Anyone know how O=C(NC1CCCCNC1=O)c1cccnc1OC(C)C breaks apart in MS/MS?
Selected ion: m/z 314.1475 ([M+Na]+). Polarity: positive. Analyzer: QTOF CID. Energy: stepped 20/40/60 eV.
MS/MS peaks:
MZ = 144.0057 I = 12
MZ = 151.0845 I = 15
MZ = 161.0318 I = 3
MZ = 272.1009 I = 84
MZ = 314.1479 I = 100
